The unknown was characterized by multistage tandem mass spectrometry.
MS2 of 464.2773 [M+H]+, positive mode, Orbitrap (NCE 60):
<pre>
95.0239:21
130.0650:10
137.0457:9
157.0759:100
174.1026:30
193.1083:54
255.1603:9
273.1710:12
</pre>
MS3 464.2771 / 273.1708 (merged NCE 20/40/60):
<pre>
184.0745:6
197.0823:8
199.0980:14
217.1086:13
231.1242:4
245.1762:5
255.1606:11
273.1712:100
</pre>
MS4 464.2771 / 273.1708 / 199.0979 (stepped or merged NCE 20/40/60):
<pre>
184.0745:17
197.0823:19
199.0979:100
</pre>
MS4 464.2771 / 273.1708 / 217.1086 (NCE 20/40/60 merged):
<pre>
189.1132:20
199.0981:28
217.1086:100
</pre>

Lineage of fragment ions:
C25H34N7O2+, minus C10H13N3O gives C15H21N4O+, minus C4H10O gives C11H11N4+
C25H34N7O2+, minus C10H13N3O gives C15H21N4O+, minus C4H8 gives C11H13N4O+
Suggest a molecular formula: C25H33N7O2. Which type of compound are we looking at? Imidazoles. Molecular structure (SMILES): O=C(NCc1ccc(-n2ccnc2)cc1)c1cnc(NCCCC)nc1NC1CCC(O)CC1.
